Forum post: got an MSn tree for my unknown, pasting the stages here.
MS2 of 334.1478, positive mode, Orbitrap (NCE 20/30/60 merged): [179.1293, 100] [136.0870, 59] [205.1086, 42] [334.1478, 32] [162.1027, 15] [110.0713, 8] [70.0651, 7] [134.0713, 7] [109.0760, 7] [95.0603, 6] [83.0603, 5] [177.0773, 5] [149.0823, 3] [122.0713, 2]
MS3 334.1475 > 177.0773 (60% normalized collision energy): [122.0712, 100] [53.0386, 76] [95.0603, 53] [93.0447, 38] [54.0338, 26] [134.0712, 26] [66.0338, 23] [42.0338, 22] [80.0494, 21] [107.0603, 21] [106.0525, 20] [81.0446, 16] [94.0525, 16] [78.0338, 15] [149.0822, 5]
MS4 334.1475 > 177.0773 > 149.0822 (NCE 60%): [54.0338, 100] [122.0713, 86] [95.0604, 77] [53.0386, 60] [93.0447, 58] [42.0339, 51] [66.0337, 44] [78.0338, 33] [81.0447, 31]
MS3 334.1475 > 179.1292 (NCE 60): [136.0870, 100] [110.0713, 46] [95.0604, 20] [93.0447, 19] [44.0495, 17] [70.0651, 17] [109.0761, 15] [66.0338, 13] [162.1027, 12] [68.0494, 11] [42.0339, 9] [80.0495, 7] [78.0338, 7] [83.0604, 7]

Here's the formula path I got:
C16H18F2N5O+ -(C8H9F2N)-> C8H9N4O+ -(CO)-> C7H9N4+
C16H18F2N5O+ -(C7H3F2NO)-> C9H15N4+
Adduct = [M+H]+
Formula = C16H17F2N5O
Smiles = Fc1cc(F)cc(NC(=O)N2CCN(c3ccc(C)nn3)CC2)c1
